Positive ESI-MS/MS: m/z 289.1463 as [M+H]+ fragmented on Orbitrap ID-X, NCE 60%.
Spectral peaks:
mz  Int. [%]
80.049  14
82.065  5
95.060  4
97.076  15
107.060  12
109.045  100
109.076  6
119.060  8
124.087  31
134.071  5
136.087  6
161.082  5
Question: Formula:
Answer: C15H17FN4O
Question: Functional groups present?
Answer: amide; secondary amine; benzene ring; pyrrolidine; pyrazole; aryl fluoride
Question: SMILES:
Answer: O=C(Cc1cccc(F)c1)Nc1cn[nH]c1C1CCNC1
